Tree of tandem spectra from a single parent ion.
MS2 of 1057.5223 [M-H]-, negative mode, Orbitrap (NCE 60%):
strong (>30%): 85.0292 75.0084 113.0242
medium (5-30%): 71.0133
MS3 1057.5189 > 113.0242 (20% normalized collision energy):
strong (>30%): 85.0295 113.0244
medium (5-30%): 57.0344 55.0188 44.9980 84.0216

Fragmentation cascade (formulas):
C52H81O22- -(C47H76O19)-> C5H5O3-
Best-fit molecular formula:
C52H82O22
Q: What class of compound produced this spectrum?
Lipids and lipid-like molecules > Prenol lipids > Terpene glycosides
Structural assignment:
O1CC(O)C(O)C(O)C1OC1C(C)OC(OC2C(OC(=O)C34CCC(C)(C)CC3C3=CCC5C6(C)CCC(OC7OC(C(=O)O)C(O)C(O)C7O)C(C)(C)C6CCC5(C)C3(C)CC4O)OC(CO)C2O)C(O)C1O
